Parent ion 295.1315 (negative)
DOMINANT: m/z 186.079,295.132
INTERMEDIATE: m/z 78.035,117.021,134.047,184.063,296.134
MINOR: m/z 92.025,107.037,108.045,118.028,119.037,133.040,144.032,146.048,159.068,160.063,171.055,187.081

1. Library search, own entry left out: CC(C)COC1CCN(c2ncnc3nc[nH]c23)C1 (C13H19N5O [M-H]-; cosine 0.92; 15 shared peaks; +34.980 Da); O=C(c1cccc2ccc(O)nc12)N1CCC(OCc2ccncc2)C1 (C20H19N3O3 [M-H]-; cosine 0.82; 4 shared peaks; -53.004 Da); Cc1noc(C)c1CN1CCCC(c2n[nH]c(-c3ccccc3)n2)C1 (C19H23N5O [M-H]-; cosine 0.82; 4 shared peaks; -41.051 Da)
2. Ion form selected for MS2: [M-H]-
3. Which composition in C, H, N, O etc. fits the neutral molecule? C15H16N6O
4. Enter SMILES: c1cc(COC2CCN(c3ncnc4nc[nH]c34)C2)ccn1
5. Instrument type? Bruker timsTOF Pro 2
6. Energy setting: 20/40/60 eV combined
7. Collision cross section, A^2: 172.7
